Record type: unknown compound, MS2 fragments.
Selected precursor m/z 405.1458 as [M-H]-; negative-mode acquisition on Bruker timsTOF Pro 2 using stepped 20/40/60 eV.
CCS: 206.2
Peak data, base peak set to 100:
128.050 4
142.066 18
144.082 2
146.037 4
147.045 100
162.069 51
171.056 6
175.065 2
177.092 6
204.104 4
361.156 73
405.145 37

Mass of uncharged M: 406.1529
Precursor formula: C23H21N2O5-
Peak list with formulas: 361.156 C22H21N2O3-, 162.069 C10H10O2-, 147.045 C9H7O2-
Formula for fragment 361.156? C22H21N2O3-
Which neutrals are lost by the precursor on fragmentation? CO2 (carbon dioxide) to 361.156
What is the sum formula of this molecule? C23H22N2O5
Degree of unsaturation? 14
Predicted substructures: carboxylic acid; amide; methoxy; benzene ring; pyridine
What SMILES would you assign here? COc1cc2c(cc1OC)C(CC(=O)O)N(C(=O)c1ccc3ccccc3n1)CC2
